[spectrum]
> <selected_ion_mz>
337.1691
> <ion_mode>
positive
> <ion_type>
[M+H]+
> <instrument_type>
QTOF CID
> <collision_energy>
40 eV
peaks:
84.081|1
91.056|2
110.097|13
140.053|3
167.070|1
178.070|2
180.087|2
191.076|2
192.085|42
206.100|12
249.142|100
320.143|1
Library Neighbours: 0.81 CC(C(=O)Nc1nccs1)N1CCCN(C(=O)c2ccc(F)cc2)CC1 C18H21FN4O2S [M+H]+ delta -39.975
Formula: C16H24N4O2S
Smiles: CC(C(=O)NC(N)=O)N1CCC(c2nc3c(s2)CCCC3)CC1
Name: {2-[4-(4,5,6,7-tetrahydro-1,3-benzothiazol-2-yl)piperidin-1-yl]propanoyl}urea
